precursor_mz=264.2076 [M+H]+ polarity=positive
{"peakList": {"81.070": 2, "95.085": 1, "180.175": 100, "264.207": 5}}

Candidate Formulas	C15H25N3O (+2.1 ppm), C12H26FN3O2 (-2.2 ppm), C13H30NO2P (-4.2 ppm), C14H30ClNO (-4.8 ppm), C8H22FN9 (+8.0 ppm)
Formula	C15H25N3O
Fragments	180.175 C12H22N+
Name	2-[(5-methyl-1,3,4-oxadiazol-2-yl)methyl]-2-azaspiro[5.6]dodecane
Smiles	Cc1nnc(CN2CCCC3(CCCCCC3)C2)o1
Instrument	Bruker timsTOF Pro 2
Collision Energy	20/40/60 eV combined
Ccs	164.1
